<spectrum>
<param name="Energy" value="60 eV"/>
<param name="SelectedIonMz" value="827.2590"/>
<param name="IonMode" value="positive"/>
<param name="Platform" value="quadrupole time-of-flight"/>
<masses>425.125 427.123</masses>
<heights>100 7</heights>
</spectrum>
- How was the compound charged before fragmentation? [2M+Na]+
- Enter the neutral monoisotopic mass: 402.1346
- Empirical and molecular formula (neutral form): C21H23ClN2O4
